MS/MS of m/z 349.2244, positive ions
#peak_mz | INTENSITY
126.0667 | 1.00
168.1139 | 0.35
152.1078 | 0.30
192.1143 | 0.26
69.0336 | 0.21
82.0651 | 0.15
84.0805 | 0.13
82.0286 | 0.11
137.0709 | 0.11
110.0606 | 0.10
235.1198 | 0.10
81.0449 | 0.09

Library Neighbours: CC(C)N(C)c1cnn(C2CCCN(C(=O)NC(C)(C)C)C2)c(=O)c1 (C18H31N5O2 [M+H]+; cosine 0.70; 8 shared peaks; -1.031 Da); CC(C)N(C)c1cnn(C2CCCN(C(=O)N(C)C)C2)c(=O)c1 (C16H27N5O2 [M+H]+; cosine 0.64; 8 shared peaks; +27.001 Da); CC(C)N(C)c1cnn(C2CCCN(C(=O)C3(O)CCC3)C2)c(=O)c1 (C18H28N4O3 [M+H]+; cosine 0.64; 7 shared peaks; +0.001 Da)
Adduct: [M+H]+
Formula: C18H28N4O3
Fragments: 192.1143 C10H14N3O+, 168.1139 C8H14N3O+, 152.1078 C9H14NO+, 126.0667 C5H8N3O+, 84.0805 C5H10N+, 82.0651 C5H8N+, 82.0286 C4H4NO+, 69.0336 C4H5O+
Diagnostic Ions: 84.0805 = tetrahydropyridinium (piperidine type)
Rdbe: 7
Smiles: CC(C)N(C)c1cnn(C2CCCN(C(=O)C3(C)COC3)C2)c(=O)c1
Instrument: Bruker timsTOF Pro 2
Collision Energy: 60 eV
Ccs: 185.1
